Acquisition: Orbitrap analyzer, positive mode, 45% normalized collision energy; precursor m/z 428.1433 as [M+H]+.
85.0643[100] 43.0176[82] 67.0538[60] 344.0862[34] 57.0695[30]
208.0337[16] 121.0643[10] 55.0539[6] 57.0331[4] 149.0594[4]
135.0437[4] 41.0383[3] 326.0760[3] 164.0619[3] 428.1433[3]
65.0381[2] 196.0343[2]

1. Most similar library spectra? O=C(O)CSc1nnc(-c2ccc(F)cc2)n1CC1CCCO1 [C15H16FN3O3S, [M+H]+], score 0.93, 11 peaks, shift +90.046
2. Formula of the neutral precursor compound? C22H22FN3O3S
3. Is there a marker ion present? 135.0437 = methylenedioxybenzyl or methoxybenzoyl, 57.0695 = butyl cation
4. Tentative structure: COc1cccc(C(=O)CSc2nnc(-c3ccc(F)cc3)n2CC2CCCO2)c1
